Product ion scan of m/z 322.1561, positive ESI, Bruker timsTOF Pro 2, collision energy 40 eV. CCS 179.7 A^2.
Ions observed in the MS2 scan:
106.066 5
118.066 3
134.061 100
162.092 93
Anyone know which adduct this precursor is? [M+H]+. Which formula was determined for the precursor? C19H20N3O2+. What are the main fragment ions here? 162.092 C10H12NO+; 134.061 C8H8NO+; 118.066 C8H8N+; 106.066 C7H8N+. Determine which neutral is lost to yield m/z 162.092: C9H8N2O. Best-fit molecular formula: C19H19N3O2. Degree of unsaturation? 12. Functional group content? amide; benzene ring; pyridine; indole. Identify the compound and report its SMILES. O=C(NC1CCCOC1c1ccncc1)c1ccc2cc[nH]c2c1. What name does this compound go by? N-[(2R,3S)-2-(pyridin-4-yl)oxan-3-yl]-1H-indole-6-carboxamide.
